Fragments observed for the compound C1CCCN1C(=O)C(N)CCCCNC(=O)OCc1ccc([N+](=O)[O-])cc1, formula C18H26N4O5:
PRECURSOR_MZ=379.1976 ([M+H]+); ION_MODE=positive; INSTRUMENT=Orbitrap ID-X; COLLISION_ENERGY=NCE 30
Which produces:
72.0806	100
84.0806	27
127.0865	9
136.0394	13
173.1203	4
209.1290	6
219.1134	31
226.1557	22
263.1035	8
280.1305	3
